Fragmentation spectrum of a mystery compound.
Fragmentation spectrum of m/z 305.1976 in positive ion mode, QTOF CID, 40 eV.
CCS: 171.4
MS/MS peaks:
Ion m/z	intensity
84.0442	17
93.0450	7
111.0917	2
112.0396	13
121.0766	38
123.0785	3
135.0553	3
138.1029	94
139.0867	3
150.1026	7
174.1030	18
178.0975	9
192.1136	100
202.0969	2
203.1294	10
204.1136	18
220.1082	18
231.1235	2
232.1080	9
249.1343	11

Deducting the [M+H]+ adduct from the precursor gives 305.1976 - 1.0073 = 304.1903 Da.
Filtering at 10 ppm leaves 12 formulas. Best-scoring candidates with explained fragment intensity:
C9H24N10S -0.9 ppm, 33%
C16H24N4O2 +1.3 ppm, 89%
C11H25ClN8 +4.1 ppm, 61%
C9H21FN10O +6.4 ppm, 73%
Fragment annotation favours C16H24N4O2, with a +1.3 ppm error and RDBE of 7.
Formulas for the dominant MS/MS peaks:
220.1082 C11H14N3O2+, loss of C5H11N
204.1136 C11H14N3O+, loss of C5H11NO
192.1136 C10H14N3O+, loss of C6H11NO
174.1030 C10H12N3+, loss of C6H13NO2
138.1029 C7H12N3+, loss of C9H13NO2
121.0766 C7H9N2+, loss of C9H16N2O2
84.0442 C4H6NO+, loss of C12H19N3O
So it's CC(C)c1nccnc1NC(=O)C1CC(=O)N(C(C)(C)C)C1, which fits C16H24N4O2.
